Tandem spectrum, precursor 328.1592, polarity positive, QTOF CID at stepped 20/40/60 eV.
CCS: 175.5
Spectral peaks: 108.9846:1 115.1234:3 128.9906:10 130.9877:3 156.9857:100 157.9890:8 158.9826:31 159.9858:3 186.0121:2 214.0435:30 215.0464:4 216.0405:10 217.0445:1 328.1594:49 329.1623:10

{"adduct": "[M+H]+", "formula": "C16H23ClFN3O", "smiles": "CCN1CCN(CCCNC(=O)c2ccc(F)cc2Cl)CC1"}
